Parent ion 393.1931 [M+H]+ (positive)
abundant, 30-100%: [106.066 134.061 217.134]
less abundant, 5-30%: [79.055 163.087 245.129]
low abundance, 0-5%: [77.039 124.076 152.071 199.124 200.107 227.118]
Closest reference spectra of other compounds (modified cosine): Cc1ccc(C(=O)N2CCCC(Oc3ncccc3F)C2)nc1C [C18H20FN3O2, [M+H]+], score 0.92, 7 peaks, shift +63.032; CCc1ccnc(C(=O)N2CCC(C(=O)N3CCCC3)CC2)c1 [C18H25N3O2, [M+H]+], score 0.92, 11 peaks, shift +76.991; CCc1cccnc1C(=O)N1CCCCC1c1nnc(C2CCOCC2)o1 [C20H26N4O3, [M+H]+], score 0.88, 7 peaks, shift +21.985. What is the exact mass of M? 392.1848. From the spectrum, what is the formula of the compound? C22H24N4O3. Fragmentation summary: 217.134 C13H17N2O+, 134.061 C8H8NO+, 106.066 C7H8N+. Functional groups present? amide; methoxy; benzene ring; pyridine; piperidine. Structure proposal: COc1ccccc1-c1noc(C2CCN(C(=O)c3ccc(C)c(C)n3)CC2)n1. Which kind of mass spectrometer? Bruker timsTOF Pro 2. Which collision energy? 40 eV. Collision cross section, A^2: 184.2.
